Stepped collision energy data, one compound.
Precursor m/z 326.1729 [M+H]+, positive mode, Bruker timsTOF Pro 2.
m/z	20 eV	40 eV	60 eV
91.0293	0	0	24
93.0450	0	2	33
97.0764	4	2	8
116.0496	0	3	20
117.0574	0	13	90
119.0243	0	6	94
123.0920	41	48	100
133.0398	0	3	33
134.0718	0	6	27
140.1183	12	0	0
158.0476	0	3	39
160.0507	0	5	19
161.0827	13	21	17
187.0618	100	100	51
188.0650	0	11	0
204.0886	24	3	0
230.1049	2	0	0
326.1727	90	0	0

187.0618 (C9H7N4O+) rules the low-energy spectrum, and 123.0920 (C7H11N2+) rules the high-energy one.
formula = C16H19N7O
smiles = Cc1c(C(C)NC(=O)Nc2ccc(-n3cccn3)nc2)cnn1C
